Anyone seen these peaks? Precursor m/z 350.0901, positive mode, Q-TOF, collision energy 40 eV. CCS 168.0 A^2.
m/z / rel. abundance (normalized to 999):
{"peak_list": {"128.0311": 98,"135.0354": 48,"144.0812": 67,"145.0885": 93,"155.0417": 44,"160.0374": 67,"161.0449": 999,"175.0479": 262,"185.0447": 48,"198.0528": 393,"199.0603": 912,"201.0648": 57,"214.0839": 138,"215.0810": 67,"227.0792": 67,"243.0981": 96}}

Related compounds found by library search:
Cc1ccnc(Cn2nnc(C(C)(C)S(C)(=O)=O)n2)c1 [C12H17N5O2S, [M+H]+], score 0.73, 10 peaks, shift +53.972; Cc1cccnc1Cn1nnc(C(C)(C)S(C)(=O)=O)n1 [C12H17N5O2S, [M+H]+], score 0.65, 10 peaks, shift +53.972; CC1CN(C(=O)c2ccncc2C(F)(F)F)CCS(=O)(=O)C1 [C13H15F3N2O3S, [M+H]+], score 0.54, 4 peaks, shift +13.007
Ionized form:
[M+H]+
What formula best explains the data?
C12H14F3N5O2S
Annotated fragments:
160.0374 C7H5F3N+; 128.0311 C6H4F2N+
What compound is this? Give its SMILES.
CC(C)(c1nnn(Cc2ncccc2C(F)(F)F)n1)S(C)(=O)=O
What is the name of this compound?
2-{[5-(2-methanesulfonylpropan-2-yl)-2H-1,2,3,4-tetrazol-2-yl]methyl}-3-(trifluoromethyl)pyridine
